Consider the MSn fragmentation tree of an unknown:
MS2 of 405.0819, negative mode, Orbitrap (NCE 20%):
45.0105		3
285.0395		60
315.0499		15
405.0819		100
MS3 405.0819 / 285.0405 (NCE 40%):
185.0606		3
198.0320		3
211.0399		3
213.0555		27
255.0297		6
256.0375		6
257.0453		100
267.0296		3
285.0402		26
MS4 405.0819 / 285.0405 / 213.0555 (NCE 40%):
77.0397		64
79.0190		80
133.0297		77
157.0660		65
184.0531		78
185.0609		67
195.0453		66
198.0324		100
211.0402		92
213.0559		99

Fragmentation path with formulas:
C19H17O10-, minus C4H8O4 gives C15H9O6-, minus C2O3 gives C13H9O3-
ADDUCT: [M-H]-
FORMULA: C19H18O10
CLASS: Benzopyrans
SMILES: O=c1c2cc(O)ccc2oc2cc(O)c(C3OC(CO)C(O)C(O)C3O)c(O)c12
NAME: Neolancerin
REPORTED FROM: Hypericum sampsonii
